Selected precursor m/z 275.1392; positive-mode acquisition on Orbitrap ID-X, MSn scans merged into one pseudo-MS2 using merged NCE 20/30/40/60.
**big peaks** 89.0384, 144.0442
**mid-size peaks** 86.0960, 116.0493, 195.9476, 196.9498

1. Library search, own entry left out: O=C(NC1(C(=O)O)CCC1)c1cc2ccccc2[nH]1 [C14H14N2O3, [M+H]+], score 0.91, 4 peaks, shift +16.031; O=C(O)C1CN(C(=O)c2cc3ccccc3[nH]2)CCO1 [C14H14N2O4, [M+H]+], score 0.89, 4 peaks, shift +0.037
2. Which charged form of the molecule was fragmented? [M+H]+
3. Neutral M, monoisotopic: 274.1317
4. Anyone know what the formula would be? C15H18N2O3
5. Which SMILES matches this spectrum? CCCCC(NC(=O)c1cc2ccccc2[nH]1)C(=O)O
